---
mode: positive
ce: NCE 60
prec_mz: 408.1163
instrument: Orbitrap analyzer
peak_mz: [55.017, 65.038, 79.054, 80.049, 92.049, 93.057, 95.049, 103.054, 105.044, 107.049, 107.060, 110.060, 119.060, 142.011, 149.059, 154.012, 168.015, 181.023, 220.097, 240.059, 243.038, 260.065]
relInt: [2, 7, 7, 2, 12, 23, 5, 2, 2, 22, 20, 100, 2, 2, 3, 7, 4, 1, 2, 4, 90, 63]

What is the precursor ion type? [M+H]+. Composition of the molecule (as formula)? C22H18FN3O2S. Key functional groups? amide, benzene ring, pyridine, thiazole, aryl fluoride. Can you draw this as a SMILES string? O=C(CCOc1ccccc1)N(Cc1ccccn1)c1nc2c(F)cccc2s1.
